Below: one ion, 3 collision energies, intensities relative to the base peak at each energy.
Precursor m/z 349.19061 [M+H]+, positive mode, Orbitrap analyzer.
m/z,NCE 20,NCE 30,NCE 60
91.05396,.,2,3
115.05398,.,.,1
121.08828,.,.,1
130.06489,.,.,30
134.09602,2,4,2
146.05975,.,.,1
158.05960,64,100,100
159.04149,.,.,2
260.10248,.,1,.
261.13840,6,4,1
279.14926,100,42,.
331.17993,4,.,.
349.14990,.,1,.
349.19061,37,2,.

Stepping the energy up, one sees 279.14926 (C18H19N2O+) lose its lead to 158.05960 (C10H8NO+).
Q: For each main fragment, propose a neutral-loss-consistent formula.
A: 279.14926 C18H19N2O+; 158.05960 C10H8NO+; 130.06489 C9H8N+
Q: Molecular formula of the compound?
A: C22H24N2O2
Q: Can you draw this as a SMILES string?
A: CCCC(=O)N(Cc1cc2ccccc2[nH]c1=O)c1ccc(C)c(C)c1
